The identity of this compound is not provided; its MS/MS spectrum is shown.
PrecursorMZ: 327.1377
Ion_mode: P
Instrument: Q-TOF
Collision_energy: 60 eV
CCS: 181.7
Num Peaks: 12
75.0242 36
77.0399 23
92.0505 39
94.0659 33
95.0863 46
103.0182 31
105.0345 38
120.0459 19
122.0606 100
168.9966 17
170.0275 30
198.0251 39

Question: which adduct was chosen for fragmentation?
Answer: [M+H]+
Question: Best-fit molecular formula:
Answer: C15H22N2O4S
Question: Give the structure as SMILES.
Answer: CNS(=O)(=O)c1cccc(C(=O)NC2CCOC(C)(C)C2)c1
